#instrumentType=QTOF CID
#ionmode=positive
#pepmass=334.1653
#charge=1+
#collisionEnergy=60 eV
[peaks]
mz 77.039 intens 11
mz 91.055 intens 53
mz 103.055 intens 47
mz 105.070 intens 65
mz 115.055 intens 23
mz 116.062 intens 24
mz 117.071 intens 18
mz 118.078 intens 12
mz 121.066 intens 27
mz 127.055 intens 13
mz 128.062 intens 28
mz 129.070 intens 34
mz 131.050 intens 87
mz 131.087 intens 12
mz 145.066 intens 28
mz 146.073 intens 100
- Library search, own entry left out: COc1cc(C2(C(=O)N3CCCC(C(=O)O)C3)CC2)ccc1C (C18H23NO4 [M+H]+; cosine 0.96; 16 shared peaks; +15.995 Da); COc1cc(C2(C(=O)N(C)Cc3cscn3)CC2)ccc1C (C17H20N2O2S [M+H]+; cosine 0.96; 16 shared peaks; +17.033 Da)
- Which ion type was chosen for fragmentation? [M+H]+
- Which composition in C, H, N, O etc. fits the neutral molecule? C18H23NO5
- Identify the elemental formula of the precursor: C18H24NO5+
- Fragment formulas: 146.073 C10H10O+, 145.066 C10H9O+, 131.050 C9H7O+, 129.070 C10H9+, 128.062 C10H8+, 105.070 C8H9+, 103.055 C8H7+, 91.055 C7H7+
- Annotated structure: COc1cc(C2(C(=O)N3CCOC(CC(=O)O)C3)CC2)ccc1C
